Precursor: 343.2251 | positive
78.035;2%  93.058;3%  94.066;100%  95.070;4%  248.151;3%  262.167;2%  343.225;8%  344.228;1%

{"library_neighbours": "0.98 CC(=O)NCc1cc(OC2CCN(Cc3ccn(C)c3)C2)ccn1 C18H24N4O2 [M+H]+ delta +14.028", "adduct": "[M+H]+", "formula": "C18H26N6O", "smiles": "CNC(=O)c1nc(C)c(C)c(N2CCC(NCc3ccn(C)c3)C2)n1", "instrument": "Bruker timsTOF Pro 2", "collision_energy": "stepped 20/40/60 eV", "ccs": "185.9"}
